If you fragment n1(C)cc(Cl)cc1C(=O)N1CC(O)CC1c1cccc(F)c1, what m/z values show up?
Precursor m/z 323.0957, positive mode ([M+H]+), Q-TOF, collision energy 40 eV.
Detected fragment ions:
m/z = 78.035 | intensity = 4
m/z = 87.000 | intensity = 3
m/z = 103.055 | intensity = 3 | ann = C8H7+
m/z = 114.011 | intensity = 11 | ann = C5H5ClN+
m/z = 123.061 | intensity = 6 | ann = C8H8F+
m/z = 142.006 | intensity = 100 | ann = C6H5ClNO+
m/z = 147.061 | intensity = 7 | ann = C10H8F+
